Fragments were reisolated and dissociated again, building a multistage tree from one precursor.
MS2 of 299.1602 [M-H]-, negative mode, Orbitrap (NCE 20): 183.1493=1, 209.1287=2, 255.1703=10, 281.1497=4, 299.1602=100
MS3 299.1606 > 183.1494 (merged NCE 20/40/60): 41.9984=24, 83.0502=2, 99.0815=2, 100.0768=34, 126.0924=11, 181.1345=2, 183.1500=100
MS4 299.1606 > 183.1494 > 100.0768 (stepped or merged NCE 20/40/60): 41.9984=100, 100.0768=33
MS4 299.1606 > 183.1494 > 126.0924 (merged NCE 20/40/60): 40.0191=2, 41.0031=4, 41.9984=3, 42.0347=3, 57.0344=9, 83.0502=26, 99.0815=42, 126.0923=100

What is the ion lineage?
C14H23N2O5- -(C4H4O4)-> C10H19N2O- -(C5H9N)-> C5H10NO-
C14H23N2O5- -(C4H4O4)-> C10H19N2O- -(C3H7N)-> C7H12NO-
Question: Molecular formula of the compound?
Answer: C14H24N2O5
Question: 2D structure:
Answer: CCOC(=O)N1CCC(NC(=O)CC(C)CC(=O)O)CC1
